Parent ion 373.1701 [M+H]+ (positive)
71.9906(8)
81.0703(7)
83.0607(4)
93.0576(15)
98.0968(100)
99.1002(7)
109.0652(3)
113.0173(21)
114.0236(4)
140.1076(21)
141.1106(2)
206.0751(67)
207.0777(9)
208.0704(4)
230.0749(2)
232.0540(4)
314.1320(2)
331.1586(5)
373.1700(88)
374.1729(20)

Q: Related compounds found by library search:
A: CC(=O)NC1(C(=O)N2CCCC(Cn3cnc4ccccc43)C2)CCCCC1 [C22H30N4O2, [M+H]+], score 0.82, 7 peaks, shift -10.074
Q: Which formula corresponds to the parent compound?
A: C19H24N4O2S
Q: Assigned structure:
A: CC(=O)NC1(C(=O)Nc2ccc(Sc3nccn3C)cc2)CCCCC1
Q: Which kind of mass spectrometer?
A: Bruker timsTOF Pro 2
Q: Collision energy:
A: stepped 20/40/60 eV
Q: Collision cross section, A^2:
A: 199.3
